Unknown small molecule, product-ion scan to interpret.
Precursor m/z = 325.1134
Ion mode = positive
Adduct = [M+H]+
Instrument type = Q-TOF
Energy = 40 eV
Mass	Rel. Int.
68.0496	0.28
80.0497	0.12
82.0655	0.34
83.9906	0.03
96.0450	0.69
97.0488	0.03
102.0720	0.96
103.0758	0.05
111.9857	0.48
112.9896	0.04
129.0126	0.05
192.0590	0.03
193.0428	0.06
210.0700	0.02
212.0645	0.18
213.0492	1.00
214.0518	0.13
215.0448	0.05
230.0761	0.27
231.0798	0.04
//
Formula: C14H17FN4O2S
Smiles: Cc1oncc1CN1CC(F)CC1CNC(=O)c1ccsn1
